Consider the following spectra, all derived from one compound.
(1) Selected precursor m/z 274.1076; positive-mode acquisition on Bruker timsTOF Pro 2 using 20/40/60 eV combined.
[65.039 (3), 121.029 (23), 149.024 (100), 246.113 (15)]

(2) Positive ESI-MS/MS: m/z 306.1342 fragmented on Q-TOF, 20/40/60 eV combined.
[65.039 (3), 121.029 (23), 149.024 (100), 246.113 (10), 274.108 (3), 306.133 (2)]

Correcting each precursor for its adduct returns 305.1265 from 274.1076 as [M+H-CH3OH]+; 305.1269 from 306.1342 as [M+H]+.
{"formula": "C16H19NO5", "fragments": "from the [M+H-CH3OH]+ precursor, 246.113 C14H16NO3+; 149.024 C8H5O3+; 121.029 C7H5O2+", "smiles": "COC(=O)C1(NC(=O)c2ccc3c(c2)OCO3)CCCCC1", "name": "methyl 1-(1,3-dioxaindane-5-amido)cyclohexane-1-carboxylate"}
